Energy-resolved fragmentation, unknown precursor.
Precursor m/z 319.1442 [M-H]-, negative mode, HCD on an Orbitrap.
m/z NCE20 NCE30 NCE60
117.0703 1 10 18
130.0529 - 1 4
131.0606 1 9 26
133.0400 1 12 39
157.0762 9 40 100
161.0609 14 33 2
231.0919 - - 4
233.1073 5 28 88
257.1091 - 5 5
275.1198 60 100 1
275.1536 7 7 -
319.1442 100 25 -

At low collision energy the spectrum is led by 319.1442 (C20H19N2O2-); at high energy, 157.0762 (C10H9N2-) takes over.
Interpreted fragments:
275.1198 C18H15N2O-; 233.1073 C16H13N2-; 157.0762 C10H9N2-; 133.0400 C7H5N2O-; 131.0606 C8H7N2-
Formula:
C20H20N2O2
Candidate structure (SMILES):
Cc1ccc(C2Nc3ccccc3NC3=C2C(=O)OC(C)C3)cc1
